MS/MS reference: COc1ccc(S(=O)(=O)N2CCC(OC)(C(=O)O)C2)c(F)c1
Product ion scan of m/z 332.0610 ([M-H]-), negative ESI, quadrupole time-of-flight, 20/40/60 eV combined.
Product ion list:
tall (over 30%): m/z 288.0718 [C12H15FNO4S-]
medium (5 to 30%): m/z 105.0345 [C7H5O-],110.0176 [C6H3FO-],125.0387,168.9840 [C6H3NO3S-],184.0074 [C7H6NO3S-],189.0009,201.9978 [C7H5FNO3S-],204.0141 [C7H7FNO3S-],268.0657,332.0619 [C13H15FNO6S-]
short (up to 5%): m/z 171.0123 [C7H7O3S-],172.0765,173.9792 [C6H3FO3S-]
